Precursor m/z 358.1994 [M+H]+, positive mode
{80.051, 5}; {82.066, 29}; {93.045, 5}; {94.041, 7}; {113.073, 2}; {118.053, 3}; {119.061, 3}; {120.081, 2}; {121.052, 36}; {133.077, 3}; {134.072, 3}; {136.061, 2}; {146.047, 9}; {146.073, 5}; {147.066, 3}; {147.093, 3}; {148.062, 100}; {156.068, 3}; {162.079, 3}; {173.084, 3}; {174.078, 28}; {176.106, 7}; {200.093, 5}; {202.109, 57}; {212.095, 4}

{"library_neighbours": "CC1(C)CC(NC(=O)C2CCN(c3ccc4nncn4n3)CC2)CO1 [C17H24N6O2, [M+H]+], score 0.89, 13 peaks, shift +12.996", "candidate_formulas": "C12H26F3N7S (-0.4 ppm), C14H32NO7P (+1.4 ppm), C17H23N7O2 (+2.2 ppm), C19H29F2NOS (-4.7 ppm), C16H27N3O6 (+6.0 ppm); 43 CHNOPSFCl formulas within 10 ppm", "formula": "C17H23N7O2", "fragments": "202.109 C10H12N5+, 200.093 C10H10N5+, 176.106 C11H14NO+, 174.078 C8H8N5+, 148.062 C6H6N5+, 146.047 C6H4N5+, 121.052 C5H5N4+, 82.066 C5H8N+", "smiles": "c1cc2nncn2nc1N1CCC(C(=O)N2CCNC(=O)C2CC)CC1", "name": "3-ethyl-4-(1-{[1,2,4]triazolo[4,3-b]pyridazin-6-yl}piperidine-4-carbonyl)piperazin-2-one", "instrument": "Bruker timsTOF Pro 2", "collision_energy": "60 eV", "ccs": "184.4"}
